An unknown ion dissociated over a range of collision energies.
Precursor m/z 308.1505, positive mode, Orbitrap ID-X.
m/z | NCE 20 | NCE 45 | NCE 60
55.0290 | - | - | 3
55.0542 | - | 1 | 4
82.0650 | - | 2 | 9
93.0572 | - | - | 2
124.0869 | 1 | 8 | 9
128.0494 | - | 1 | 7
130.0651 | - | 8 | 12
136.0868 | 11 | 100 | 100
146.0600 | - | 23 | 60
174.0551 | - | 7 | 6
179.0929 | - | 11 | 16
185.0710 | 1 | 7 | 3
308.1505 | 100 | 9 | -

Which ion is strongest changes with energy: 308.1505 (C17H18N5O+) at the low end, 136.0868 (C7H10N3+) at the high end.
ADDUCT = [M+H]+
FRAGMENTS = 179.0929 C8H11N4O+, 136.0868 C7H10N3+, 130.0651 C9H8N+
FORMULA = C17H17N5O
SMILES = O=C(NCc1nnc2n1CCCC2)c1ccc2ccccc2n1
